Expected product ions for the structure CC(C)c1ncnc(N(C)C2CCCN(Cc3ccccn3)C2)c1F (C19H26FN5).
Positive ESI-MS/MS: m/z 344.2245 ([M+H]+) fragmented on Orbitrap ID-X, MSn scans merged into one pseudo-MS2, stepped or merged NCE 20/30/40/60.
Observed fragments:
51.0229 65
65.0385 104
68.0493 55
78.0337 106
82.0649 57
83.0727 73
92.0493 92
93.0571 33
96.0443 77
96.0805 34
106.0649 328
110.0598 144
121.0758 64
130.0650 29
158.0963 57
175.1229 999
344.2244 293
